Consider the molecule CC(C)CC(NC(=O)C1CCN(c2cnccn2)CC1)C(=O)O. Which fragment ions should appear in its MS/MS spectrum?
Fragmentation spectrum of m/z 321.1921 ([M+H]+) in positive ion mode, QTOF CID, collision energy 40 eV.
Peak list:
79.030 3
92.050 74
108.056 100
120.045 61
134.072 23
146.072 3
160.087 4
162.103 56
172.088 10
190.098 32
